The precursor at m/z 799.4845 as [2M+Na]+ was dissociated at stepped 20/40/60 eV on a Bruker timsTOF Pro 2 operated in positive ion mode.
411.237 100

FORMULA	C21H32N4O3
FRAGMENTS	411.237 C21H32N4NaO3+
RDBE	8
GROUPS	amide; tertiary amine; pyridine; morpholine; pyrrolidine
SMILES	CN(C)c1ncccc1OC1CCN(C(=O)C2COCCN2CC2CCC2)C1
